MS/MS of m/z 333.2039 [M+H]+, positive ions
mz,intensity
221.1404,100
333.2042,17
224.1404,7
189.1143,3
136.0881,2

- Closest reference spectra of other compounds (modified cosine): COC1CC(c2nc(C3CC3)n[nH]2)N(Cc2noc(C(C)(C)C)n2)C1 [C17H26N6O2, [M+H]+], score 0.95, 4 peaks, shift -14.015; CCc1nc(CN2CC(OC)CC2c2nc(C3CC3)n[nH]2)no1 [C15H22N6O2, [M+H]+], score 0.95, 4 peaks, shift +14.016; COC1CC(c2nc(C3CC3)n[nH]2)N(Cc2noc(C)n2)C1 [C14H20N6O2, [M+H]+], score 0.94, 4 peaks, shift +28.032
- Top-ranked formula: C16H24N6O2
- Interpreted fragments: 224.1404 C11H18N3O2+; 221.1404 C11H17N4O+
- Number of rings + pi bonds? 8
- Which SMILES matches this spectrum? COC1CC(c2nc(C3CC3)n[nH]2)N(Cc2noc(C(C)C)n2)C1
- MS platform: Bruker timsTOF Pro 2
- CE: 20 eV
- Collision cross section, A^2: 182.8
